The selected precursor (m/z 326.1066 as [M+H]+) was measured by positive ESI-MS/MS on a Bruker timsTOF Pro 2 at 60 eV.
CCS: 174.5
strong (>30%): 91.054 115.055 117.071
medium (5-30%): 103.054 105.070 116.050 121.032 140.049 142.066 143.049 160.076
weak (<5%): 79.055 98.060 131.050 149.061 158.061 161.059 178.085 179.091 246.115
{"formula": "C15H19NO5S", "smiles": "CS(=O)(=O)CCCC(=O)N1CCc2c(cccc2C(=O)O)C1"}
